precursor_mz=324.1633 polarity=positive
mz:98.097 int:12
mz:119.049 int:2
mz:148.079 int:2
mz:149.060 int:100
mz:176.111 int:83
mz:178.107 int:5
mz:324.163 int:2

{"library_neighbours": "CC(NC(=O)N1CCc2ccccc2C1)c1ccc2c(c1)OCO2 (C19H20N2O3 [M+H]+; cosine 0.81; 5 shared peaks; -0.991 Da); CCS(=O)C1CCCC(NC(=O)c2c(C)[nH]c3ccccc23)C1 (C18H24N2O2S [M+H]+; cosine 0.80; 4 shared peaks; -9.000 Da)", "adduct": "[M+H]+", "neutral_mass": "323.1555", "formula": "C17H25NO3S", "fragments": "176.111 C8H18NOS+; 149.060 C9H9O2+; 98.097 C6H12N+", "smiles": "CCS(=O)C1CCCCC1NC(C)c1ccc2c(c1)OCO2", "name": "N-[1-(1,3-dioxaindan-5-yl)ethyl]-2-(ethanesulfinyl)cyclohexan-1-amine", "instrument": "Bruker timsTOF Pro 2", "collision_energy": "20 eV", "ccs": "175.1"}
